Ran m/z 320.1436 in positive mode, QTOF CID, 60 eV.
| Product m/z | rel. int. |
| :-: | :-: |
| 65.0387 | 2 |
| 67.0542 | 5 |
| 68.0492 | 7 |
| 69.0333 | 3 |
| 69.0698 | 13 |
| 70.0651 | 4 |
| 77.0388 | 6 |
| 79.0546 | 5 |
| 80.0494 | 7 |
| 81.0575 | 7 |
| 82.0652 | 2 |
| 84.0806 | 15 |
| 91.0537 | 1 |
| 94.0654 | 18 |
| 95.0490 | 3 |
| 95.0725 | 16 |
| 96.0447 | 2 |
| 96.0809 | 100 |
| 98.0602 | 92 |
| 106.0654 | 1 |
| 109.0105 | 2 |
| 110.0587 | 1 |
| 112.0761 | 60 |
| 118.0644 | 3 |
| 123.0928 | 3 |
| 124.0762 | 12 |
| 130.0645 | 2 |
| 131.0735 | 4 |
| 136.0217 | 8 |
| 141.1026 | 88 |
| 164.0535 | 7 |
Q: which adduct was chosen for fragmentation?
[M+H]+
What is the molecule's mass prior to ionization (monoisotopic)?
319.1354
State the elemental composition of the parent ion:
C16H22N3O2S+
m/z 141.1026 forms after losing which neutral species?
C9H9NOS
Formula:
C16H21N3O2S
Ring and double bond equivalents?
8
Known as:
1-[2-(3,4-dihydro-2H-1,4-benzothiazin-4-yl)-2-oxoethyl]piperidine-4-carboxamide
Which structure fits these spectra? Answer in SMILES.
NC(=O)C1CCN(CC(=O)N2CCSc3ccccc32)CC1
